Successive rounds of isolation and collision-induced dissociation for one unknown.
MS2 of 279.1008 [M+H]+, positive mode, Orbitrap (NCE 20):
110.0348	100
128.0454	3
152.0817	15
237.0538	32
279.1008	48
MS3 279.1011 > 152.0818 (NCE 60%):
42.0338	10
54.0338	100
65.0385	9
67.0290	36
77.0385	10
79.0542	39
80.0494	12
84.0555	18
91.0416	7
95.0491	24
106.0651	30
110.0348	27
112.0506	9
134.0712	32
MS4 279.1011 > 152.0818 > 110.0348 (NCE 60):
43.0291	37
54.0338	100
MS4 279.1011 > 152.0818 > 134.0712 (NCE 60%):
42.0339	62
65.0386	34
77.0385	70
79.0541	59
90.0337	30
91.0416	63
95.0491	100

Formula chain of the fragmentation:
C13H16ClN4O+ -(C6H6ClN)-> C7H10N3O+ -(C3H6)-> C4H4N3O+
C13H16ClN4O+ -(C6H6ClN)-> C7H10N3O+ -(H2O)-> C7H8N3+
What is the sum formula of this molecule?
C13H15ClN4O
Translate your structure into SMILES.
CC(C)n1ncc(C(=O)Nc2ccc(Cl)cc2)c1N
